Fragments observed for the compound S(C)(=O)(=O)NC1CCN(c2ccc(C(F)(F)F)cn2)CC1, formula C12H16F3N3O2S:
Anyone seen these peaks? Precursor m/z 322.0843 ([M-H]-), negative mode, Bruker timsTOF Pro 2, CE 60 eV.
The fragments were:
63.9629 ... 454
77.9780 ... 148
78.9741 ... 769
78.9866 ... 654
93.9977 ... 774
104.9892 ... 467
120.0132 ... 999
149.0523 ... 283
161.0318 ... 155
161.0390 ... 37
169.0579 ... 302
189.0640 ... 369
